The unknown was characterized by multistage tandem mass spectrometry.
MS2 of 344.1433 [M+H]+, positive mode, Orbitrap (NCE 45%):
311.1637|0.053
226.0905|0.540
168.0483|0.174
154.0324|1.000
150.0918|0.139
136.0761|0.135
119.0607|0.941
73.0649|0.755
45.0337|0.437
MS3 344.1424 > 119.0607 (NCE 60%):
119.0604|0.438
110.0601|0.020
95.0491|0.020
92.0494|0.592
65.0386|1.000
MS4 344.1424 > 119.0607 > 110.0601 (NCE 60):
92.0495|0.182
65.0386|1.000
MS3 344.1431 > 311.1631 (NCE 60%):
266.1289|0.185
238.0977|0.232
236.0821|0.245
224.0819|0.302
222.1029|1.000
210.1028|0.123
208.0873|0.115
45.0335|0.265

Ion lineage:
C18H22N3O2S+ -(C11H15NO2S)-> C7H7N2+
C18H22N3O2S+ -(HS)-> C18H21N3O2+
- Composition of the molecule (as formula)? C18H21N3O2S
- SMILES: COCCCOc1ccnc(CSc2nc3ccccc3[nH]2)c1C
